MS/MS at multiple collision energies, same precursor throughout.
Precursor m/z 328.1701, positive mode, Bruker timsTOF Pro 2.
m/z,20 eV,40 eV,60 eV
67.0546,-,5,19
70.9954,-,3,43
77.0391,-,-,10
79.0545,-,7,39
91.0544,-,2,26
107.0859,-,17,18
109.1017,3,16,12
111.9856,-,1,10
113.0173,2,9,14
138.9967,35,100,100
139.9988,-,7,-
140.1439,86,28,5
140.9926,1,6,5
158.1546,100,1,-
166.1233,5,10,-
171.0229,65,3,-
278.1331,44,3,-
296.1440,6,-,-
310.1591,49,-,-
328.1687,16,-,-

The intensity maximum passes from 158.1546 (C9H20NO+) at low energy to 138.9967 (C5H3N2OS+) at high energy.
1. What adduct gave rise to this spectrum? [M+H]+
2. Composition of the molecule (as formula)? C15H25N3O3S
3. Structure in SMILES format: COCc1csc(NC(=O)N(C)CC2(O)CCCCCC2)n1
